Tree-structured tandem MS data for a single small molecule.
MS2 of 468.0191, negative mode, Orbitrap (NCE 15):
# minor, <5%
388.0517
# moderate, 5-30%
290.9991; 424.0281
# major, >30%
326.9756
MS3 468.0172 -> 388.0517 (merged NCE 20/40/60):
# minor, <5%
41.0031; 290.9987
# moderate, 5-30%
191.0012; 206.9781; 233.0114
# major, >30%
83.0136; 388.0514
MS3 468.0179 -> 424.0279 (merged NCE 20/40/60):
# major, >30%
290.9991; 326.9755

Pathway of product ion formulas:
C19H16Cl2N3O5S- -(CHClO2)-> C18H15ClN3O3S-
C19H16Cl2N3O5S- -(CO2)-> C18H16Cl2N3O3S-
- Give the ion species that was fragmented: [M-H]-
- Predicted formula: C19H17Cl2N3O5S
- What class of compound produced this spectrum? Carboxylic acids and derivatives / Amino acids, peptides, and analogues
- Can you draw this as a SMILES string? Cc1onc(-c2c(Cl)cccc2Cl)c1C(=O)NC1C(=O)N2C1SC(C)(C)C2C(=O)O
- What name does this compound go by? dicloxacillin
